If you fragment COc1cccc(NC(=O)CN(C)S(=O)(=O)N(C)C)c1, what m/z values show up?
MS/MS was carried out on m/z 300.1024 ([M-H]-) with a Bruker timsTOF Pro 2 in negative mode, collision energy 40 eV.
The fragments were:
[63.9629, 37%] <O2S->; [64.9708, 43%] <HO2S->; [92.9895, 47%] <CH3NO2S->; [93.9966, 25%] <CH4NO2S->; [107.0376, 3%] <C6H5NO->; [108.0127, 77%] <C2H6NO2S->; [122.0611, 8%] <C7H8NO->; [134.0255, 39%] <C7H4NO2->; [137.0389, 100%] <C3H9N2O2S->; [193.0967, 9%] <C10H13N2O2->; [193.1026, 3%]
